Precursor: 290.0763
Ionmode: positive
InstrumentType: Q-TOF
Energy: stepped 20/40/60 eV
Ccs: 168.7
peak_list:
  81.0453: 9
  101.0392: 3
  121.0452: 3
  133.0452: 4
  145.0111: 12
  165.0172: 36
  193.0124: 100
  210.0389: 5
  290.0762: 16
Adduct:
[M+H]+
Monoisotopic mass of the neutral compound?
289.0685
Predicted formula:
C14H12FN3OS
Which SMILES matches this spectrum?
Cc1c(C(=O)NCc2ncc[nH]2)sc2cccc(F)c12
